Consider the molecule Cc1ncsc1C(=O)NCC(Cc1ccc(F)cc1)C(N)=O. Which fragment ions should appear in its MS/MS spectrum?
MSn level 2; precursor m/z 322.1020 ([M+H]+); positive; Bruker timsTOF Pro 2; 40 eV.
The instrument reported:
70.9949 <3>
98.0062 <7>
100.0215 <10>
109.0459 <5>
115.0549 <6>
126.0014 <100>
127.9972 <6>
133.0450 <3>
135.0610 <29>
155.0279 <49>
157.0245 <3>
163.0558 <4>
Ion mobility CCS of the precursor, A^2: 168.5
